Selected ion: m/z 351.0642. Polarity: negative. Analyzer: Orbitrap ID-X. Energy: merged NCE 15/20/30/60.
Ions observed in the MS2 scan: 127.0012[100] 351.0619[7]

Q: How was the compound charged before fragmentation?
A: [M-H]-
Q: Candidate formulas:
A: C16H17FN2O2S2 (-0.2 ppm), C13H13ClF4N4O (+0.2 ppm), C17H17ClO6 (+0.3 ppm), C16H17O7P (+0.8 ppm); 68 CHNOPSFCl formulas within 5 ppm
Q: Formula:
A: C16H17FN2O2S2
Q: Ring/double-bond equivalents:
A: 9
Q: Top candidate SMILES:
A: CC(=O)c1sc(NC(=O)CCCSc2ccc(F)cc2)nc1C
